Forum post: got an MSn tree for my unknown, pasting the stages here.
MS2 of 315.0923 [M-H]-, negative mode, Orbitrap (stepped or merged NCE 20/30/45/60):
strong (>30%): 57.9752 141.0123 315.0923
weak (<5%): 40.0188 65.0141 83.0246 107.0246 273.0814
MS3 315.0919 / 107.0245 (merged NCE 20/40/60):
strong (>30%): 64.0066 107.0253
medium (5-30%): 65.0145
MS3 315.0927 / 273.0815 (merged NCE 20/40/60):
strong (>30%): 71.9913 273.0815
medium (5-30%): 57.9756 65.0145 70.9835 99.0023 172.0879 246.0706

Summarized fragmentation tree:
C15H15N4O2S-, minus C2H2O gives C13H13N4OS-
formula: C15H16N4O2S
smiles: CC(=O)Nc1nc(C(=O)Nc2ccc3c(c2)N(C)CC3)cs1
